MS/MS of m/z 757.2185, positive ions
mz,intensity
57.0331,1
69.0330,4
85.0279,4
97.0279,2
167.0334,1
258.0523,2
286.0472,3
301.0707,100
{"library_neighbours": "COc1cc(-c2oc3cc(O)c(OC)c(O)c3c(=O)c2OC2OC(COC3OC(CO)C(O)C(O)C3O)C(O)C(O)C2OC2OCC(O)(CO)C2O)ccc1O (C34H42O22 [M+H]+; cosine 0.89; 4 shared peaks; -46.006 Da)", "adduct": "[M+H]+", "formula": "C33H40O20", "precursor_ion": "C33H41O20+", "fragments": "301.0707 C16H13O6+, 85.0279 C4H5O2+, 69.0330 C4H5O+", "rdbe": "14", "name": "Complanatoside b", "smiles": "COc1cc(O)c2c(=O)c(OC3OC(CO)C(O)C(O)C3OC3OCC(O)(CO)C3O)c(-c3ccc(OC4OC(CO)C(O)C(O)C4O)cc3)oc2c1", "reported_from": "Astragalus complanatus", "instrument": "Orbitrap ID-X", "collision_energy": "NCE 60%"}
